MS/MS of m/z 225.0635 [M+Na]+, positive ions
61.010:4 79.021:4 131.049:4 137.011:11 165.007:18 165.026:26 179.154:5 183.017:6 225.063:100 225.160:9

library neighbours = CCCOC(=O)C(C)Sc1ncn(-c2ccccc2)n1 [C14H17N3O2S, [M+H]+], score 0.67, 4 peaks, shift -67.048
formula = C11H10N2O2
smiles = Cc1cc(C(=O)O)nn1-c1ccccc1
name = 5-methyl-1-phenyl-1H-pyrazole-3-carboxylic acid
instrument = Orbitrap ID-X
collision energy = merged NCE 15/20/60
